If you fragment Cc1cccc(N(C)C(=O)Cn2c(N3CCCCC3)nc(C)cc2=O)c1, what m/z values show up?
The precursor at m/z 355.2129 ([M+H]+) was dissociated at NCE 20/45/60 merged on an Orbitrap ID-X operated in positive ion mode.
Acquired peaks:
m/e:
42.0338 84.0442 98.0962 105.0696 111.0914 118.0650 119.0602 119.0728 134.0962 138.0660 147.0676 162.0911 176.1181 192.1129 194.1286 206.1286 234.1237 246.1488 355.2120
Rel. Int.:
4 7 3 10 4 3 3 3 31 2 25 22 34 2 40 7 16 4 100
